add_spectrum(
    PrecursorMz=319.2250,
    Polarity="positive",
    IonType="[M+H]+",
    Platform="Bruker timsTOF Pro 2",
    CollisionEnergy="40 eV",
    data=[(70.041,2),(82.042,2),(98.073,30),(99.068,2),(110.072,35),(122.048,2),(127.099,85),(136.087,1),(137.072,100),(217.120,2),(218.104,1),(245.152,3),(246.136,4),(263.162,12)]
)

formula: C16H26N6O
fragments: 137.072 C7H9N2O+, 127.099 C5H11N4+, 110.072 C5H8N3+
rdbe: 7
smiles: CCn1cnnc1CNC(=O)c1cc(C(C)C)n(C(C)(C)C)n1
name: 1-tert-butyl-N-[(4-ethyl-4H-1,2,4-triazol-3-yl)methyl]-5-(propan-2-yl)-1H-pyrazole-3-carboxamide
